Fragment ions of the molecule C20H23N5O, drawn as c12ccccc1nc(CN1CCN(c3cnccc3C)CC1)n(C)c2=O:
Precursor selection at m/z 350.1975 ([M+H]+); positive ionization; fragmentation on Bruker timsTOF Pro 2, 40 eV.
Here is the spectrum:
strong (>30%): 147.092 [C9H11N2+] 190.134 [C11H16N3+]
medium (5-30%): 70.066 [C4H8N+] 119.061 [C7H7N2+] 132.069 [C8H8N2+] 175.111
weak (<5%): 92.050 [C6H6N+] 162.102 [C9H12N3+]
CCS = 187.7
